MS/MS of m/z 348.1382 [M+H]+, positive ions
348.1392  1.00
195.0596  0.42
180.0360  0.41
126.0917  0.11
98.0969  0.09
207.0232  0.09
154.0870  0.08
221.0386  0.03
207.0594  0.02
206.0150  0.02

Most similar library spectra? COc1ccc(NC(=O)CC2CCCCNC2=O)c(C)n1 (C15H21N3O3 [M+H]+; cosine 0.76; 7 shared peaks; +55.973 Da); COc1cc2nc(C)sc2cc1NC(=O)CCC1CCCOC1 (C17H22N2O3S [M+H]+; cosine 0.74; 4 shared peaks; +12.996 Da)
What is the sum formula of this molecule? C17H21N3O3S
Identify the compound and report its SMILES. COc1cc2nc(C)sc2cc1NC(=O)CN1CCCCCC1=O
MS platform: Bruker timsTOF Pro 2
Which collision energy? stepped 20/40/60 eV
Collision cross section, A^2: 186.2
